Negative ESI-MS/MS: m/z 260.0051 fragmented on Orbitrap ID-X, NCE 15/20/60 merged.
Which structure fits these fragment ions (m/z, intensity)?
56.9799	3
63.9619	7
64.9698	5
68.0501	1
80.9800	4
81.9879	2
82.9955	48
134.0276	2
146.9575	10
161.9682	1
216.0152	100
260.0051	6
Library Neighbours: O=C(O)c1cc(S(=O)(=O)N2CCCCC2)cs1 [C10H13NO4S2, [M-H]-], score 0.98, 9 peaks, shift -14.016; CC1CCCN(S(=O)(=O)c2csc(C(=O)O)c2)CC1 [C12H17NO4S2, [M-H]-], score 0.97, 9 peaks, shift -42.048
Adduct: [M-H]-
Neutral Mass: 261.0129
Candidate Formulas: C11H10Cl2FNO (+0.1 ppm), C9H11NO4S2 (-2.2 ppm), C9H6ClF2N3O2 (+2.7 ppm), C9H3N5O5 (-4.0 ppm); 16 CHNOPSFCl formulas within 5 ppm
Formula: C9H11NO4S2
Fragments: 216.0152 C8H10NO2S2-, 146.9575 C4H3O2S2-, 82.9955 C4H3S-, 80.9800 C4HS-, 64.9698 HO2S-, 63.9619 O2S-
Neutral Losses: CO2 (carbon dioxide) to 216.0152
Name: 4-(Pyrrolidin-1-ylsulfonyl)thiophene-2-carboxylic acid
Smiles: O=C(O)c1cc(S(=O)(=O)N2CCCC2)cs1
